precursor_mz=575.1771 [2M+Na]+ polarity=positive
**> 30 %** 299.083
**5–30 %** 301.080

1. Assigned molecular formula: C14H16N2O2S
2. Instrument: Bruker timsTOF Pro 2
3. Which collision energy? stepped 20/40/60 eV
4. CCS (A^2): 244.8
